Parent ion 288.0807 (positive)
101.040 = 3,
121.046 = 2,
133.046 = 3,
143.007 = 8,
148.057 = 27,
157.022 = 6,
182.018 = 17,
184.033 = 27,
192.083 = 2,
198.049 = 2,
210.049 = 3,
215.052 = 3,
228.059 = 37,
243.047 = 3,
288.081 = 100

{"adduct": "[M+H]+", "candidate_formulas": "C9H16F2NO5P (0.0 ppm), C13H15ClFNO3 (+3.4 ppm), C19H10FNO (-4.2 ppm), C8H13ClF3N5O (-9.2 ppm); 40 CHNOPSFCl formulas within 10 ppm", "formula": "C13H15ClFNO3", "precursor_ion": "C13H16ClFNO3+", "fragments": "228.059 C11H12ClFNO+; 184.033 C9H8ClFN+; 182.018 C9H6ClFN+; 157.022 C8H7ClF+; 148.057 C9H7FN+; 143.007 C7H5ClF+", "rdbe": "6", "groups": "carboxylic acid, tertiary amine, benzene ring, morpholine, aryl fluoride, aryl chloride", "smiles": "O=C(O)CCN1CCOC(c2ccc(F)c(Cl)c2)C1", "name": "3-[2-(3-chloro-4-fluorophenyl)morpholin-4-yl]propanoic acid", "instrument": "Bruker timsTOF Pro 2", "collision_energy": "stepped 20/40/60 eV", "ccs": "166.7"}
